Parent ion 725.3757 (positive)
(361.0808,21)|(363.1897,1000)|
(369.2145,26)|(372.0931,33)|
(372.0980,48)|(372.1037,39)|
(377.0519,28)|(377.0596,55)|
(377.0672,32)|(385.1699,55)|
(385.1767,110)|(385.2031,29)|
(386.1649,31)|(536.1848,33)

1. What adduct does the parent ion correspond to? [2M+H]+
2. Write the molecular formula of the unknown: C20H22N6O
3. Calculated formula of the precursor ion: C40H45N12O2+
4. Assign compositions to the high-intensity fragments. 363.1897 C20H23N6O+
5. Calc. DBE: 13
6. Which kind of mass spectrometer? Bruker timsTOF Pro 2
7. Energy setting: 20 eV
8. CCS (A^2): 260.2
